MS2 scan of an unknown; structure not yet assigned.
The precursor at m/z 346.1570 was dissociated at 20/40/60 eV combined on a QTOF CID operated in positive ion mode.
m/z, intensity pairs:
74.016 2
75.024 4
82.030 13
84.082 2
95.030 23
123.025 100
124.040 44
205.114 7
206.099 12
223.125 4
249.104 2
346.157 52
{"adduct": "[M+H]+", "formula": "C18H20FN3O3", "smiles": "Cc1noc(C)c1C(=O)NC1CCN(C(=O)c2ccccc2F)CC1"}
